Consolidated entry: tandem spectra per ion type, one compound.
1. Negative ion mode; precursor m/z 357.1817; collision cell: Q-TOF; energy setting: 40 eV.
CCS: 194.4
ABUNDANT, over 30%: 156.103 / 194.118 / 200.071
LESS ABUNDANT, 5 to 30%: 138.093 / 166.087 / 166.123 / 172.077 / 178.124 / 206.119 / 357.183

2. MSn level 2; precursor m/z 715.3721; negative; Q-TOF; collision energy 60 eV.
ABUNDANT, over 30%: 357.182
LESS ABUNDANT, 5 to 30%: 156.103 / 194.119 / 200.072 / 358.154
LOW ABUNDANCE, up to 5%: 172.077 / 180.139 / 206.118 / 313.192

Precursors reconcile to 358.1890 from 357.1817 as [M-H]-, 358.1897 from 715.3721 as [2M-H]-.
- What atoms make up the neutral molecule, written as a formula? C20H26N2O4
- Peak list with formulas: from the [2M-H]- precursor, 357.182 C20H25N2O4-, 200.072 C12H10NO2-, 194.119 C11H16NO2-, 156.103 C8H14NO2-
- Structure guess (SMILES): O=C(O)CCC1CCCN(C(=O)C2CC(=O)N(Cc3ccccc3)C2)C1
